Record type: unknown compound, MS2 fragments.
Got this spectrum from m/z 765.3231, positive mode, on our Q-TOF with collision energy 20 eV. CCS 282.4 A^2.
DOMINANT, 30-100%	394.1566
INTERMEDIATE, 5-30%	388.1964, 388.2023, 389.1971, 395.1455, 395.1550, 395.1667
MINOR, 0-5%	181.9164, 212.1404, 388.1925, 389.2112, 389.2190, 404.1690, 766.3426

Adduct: [2M+Na]+
Formula: C20H25N3O2S
Name: 3-phenyl-2-(propan-2-yl)-N-{4H,6H,7H-pyrano[4,3-d][1,3]thiazol-2-yl}pyrrolidine-1-carboxamide
Smiles: CC(C)C1C(c2ccccc2)CCN1C(=O)Nc1nc2c(s1)COCC2
